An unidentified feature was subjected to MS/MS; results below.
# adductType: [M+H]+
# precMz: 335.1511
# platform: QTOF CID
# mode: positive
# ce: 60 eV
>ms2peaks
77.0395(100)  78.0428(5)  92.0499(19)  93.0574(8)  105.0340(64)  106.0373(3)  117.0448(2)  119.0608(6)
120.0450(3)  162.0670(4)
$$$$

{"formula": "C19H18N4O2", "smiles": "Cc1ccc(-c2nc(C3(NC(=O)c4ccccc4)CCC3)no2)cn1"}
